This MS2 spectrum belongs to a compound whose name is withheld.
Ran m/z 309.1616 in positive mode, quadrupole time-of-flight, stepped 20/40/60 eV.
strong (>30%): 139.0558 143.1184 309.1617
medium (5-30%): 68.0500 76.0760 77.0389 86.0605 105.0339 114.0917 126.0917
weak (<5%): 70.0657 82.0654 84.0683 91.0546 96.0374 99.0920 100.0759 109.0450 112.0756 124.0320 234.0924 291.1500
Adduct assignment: [M+H]+
What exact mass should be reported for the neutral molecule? 308.1536
Proposed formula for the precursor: C16H22FN2O3+
Which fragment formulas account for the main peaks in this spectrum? 143.1184 C7H15N2O+; 139.0558 C8H8FO+; 126.0917 C7H12NO+; 105.0339 C7H5O+; 86.0605 C4H8NO+; 77.0389 C6H5+; 76.0760 C3H10NO+; 68.0500 C4H6N+
What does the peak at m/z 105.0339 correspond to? C7H5O+
Which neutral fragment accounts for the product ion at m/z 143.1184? C9H7FO2
List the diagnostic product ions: 77.0389 = phenyl, 70.0657 = pyrrolinium (proline/pyrrolidine immonium)
Top-ranked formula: C16H21FN2O3
Ring/double-bond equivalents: 7
Does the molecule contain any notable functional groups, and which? amide; methoxy; tertiary amine; benzene ring; morpholine; pyrrolidine; aryl fluoride
SMILES: COc1ccc(CC(=O)N2CC3OCCN(C)C3C2)cc1F
